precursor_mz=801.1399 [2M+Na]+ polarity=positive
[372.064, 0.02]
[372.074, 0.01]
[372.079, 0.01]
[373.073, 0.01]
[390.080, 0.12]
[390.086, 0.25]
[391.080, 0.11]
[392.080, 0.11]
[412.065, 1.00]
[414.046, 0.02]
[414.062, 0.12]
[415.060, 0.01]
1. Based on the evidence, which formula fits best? C19H19NO4S2
2. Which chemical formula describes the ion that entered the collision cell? C38H38N2NaO8S4+
3. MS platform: Bruker timsTOF Pro 2
4. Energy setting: 20 eV
5. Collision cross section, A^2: 266.9
